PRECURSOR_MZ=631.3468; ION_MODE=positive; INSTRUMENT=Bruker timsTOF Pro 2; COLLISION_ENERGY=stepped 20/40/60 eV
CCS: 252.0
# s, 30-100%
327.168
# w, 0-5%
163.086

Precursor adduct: [2M+Na]+. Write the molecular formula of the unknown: C17H24N2O3. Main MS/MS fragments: 327.168 C17H24N2NaO3+. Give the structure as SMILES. CNC(=O)C1CCN(C(=O)COc2cccc(C)c2C)CC1. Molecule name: 1-[2-(2,3-dimethylphenoxy)acetyl]-N-methylpiperidine-4-carboxamide.
